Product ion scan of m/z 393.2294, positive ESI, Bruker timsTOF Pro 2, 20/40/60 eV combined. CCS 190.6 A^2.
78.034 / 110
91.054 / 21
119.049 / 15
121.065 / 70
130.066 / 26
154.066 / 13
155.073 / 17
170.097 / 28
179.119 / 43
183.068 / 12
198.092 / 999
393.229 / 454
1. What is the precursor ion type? [M+H]+
2. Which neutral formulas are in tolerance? C20H29FN4O3 (-0.6 ppm), C11H31F2N8O3P (-0.9 ppm), C23H28N4O2 (+2.3 ppm); 55 CHNOPSFCl formulas within 10 ppm
3. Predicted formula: C23H28N4O2
4. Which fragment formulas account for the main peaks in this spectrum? 198.092 C13H12NO+, 179.119 C10H15N2O+, 121.065 C8H9O+, 78.034 C5H4N+
5. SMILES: CCn1ccnc1C1OCCCC1NCc1ccc(Oc2cccnc2)c(C)c1
